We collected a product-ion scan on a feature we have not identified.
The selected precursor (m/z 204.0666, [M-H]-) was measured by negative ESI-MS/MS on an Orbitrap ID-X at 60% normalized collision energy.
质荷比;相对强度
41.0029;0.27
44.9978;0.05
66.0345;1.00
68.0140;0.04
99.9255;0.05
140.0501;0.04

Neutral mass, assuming [M-H]-: 204.0666 + 1.0073 = 205.0739 Da.
4 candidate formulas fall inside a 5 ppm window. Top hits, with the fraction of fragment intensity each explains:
C11H11NO3 -0.1 ppm, 97%
C9H13F2NS +1.0 ppm, 69%
C6H12ClN5O +4.1 ppm, 90%
C5H12N5O2P +5.0 ppm, 94%
A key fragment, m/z 140.0501, matches C10H6N- derived from C11H11NO3 and has no counterpart in C5H12N5O2P.
Fragment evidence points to C11H11NO3; deviation -0.1 ppm, 7 rings plus double bonds.
Product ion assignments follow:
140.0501 C10H6N-, loss of CH4O3
68.0140 C3H2NO-, loss of C8H8O2
66.0345 C4H4N-, loss of C7H6O3
44.9978 CHO2-, loss of C10H9NO
41.0029 C2HO-, loss of C9H9NO2
Class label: Benzene and substituted derivatives
Final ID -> O=C(O)CC1CC(c2ccccc2)=NO1 | C11H11NO3
